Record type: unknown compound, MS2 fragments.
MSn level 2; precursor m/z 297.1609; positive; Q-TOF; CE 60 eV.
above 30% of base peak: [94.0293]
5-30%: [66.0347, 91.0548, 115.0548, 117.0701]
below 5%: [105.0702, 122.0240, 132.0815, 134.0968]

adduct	[M+H]+
precursor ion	C18H21N2O2+
diagnostic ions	91.0548 = benzyl/tropylium
formula	C18H20N2O2
groups	amide; benzene ring; pyridine
smiles	CC(C)Oc1cccc(C(=O)N2CCc3ccccc3C2)n1
